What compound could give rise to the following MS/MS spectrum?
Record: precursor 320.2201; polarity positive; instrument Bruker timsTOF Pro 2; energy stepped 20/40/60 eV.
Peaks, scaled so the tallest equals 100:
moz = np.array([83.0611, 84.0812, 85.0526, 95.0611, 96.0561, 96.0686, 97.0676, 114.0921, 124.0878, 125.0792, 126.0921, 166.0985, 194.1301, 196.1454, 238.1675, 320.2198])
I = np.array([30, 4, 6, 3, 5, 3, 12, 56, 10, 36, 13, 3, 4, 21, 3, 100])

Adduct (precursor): [M+H]+
Identify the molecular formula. C15H25N7O
In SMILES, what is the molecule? Cn1cncc1C1C(CNCc2cnnn2C)OCCN1CC
